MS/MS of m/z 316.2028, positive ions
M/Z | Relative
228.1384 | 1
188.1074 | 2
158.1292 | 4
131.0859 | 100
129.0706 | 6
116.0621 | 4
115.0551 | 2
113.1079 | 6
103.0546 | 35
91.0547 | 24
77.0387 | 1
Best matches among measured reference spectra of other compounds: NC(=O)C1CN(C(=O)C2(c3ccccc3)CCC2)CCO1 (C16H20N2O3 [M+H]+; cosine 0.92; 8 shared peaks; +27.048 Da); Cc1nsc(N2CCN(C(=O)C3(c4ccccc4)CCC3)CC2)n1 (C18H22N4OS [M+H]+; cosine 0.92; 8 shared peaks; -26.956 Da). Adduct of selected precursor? [M+H]+. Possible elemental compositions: C10H27ClFN7O (+1.8 ppm), C18H25N3O2 (+2.7 ppm), C8H23F2N9O2 (+4.0 ppm); 18 CHNOPSFCl formulas within 10 ppm. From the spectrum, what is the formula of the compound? C18H25N3O2. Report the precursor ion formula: C18H26N3O2+. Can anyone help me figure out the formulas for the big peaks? 131.0859 C10H11+; 103.0546 C8H7+; 91.0547 C7H7+. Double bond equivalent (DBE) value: 8. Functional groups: amide, tertiary amine, benzene ring. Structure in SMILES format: NC(=O)CN1CCCN(C(=O)C2(c3ccccc3)CCC2)CC1. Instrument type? Bruker timsTOF Pro 2. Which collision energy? 40 eV. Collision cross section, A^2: 172.5.
